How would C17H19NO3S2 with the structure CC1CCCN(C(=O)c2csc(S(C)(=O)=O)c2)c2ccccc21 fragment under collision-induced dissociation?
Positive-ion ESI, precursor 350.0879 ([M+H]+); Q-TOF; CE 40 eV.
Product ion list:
-----
110.991 : 2 <C5H3OS+>
128.050 : 8 <C9H6N+>
132.045 : 4 <C8H6NO+>
146.061 : 15 <C9H8NO+>
160.076 : 3 <C10H10NO+>
160.113 : 3 <C11H14N+>
188.968 : 100 <C6H5O3S2+>
190.964 : 10
350.088 : 6 <C17H20NO3S2+>
-----
CCS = 177.8
